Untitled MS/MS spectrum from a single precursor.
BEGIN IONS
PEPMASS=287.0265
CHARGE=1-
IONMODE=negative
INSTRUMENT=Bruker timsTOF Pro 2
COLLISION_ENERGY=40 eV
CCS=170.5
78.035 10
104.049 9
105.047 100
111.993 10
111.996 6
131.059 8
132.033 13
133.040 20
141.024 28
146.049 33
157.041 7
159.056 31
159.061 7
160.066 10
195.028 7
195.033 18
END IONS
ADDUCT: [M-H]-
FORMULA: C11H13ClN2O3S
SMILES: CSCCC(NC(=O)c1cc(Cl)ccn1)C(=O)O
